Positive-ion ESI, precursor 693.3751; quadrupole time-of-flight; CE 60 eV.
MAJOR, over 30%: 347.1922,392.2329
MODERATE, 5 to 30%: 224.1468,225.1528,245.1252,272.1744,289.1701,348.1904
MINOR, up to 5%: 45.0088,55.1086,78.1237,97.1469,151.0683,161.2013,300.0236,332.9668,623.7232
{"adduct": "[2M+H]+", "formula": "C18H26N4OS", "smiles": "Cc1nc(C)c(C(C)NC(=O)c2cc(C3CC3)nn2C(C)(C)C)s1"}
